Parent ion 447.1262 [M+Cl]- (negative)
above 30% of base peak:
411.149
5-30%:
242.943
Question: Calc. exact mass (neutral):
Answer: 412.1569
Question: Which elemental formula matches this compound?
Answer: C21H24N4O3S
Question: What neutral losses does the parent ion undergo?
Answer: ClH (hydrogen chloride) to 411.149
Question: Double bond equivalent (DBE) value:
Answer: 12
Question: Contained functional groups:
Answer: amide; sulfonamide; benzene ring; piperidine; imidazole
Question: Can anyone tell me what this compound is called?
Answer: 1-[(1-ETHYL-1H-IMIDAZOL-4-YL)SULFONYL]-N-(NAPHTHALEN-1-YL)PIPERIDINE-4-CARBOXAMIDE
Question: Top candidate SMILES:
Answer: CCn1cnc(S(=O)(=O)N2CCC(C(=O)Nc3cccc4ccccc34)CC2)c1
Question: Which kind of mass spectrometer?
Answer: Orbitrap ID-X
Question: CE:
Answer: NCE 20
